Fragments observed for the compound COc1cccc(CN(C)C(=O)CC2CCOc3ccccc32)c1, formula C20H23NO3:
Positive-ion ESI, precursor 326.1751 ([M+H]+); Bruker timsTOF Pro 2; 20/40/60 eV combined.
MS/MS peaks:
121.065	100	C8H9O+
326.176	45	C20H24NO3+
133.065	34	C9H9O+
105.070	33	C8H9+
91.055	26	C7H7+
253.123	23
152.108	15	C9H14NO+
77.039	9	C6H5+
218.118	6	C13H16NO2+
79.055	4	C6H7+
106.041	4	C7H6O+
147.081	3	C10H11O+
78.047	3	C6H6+
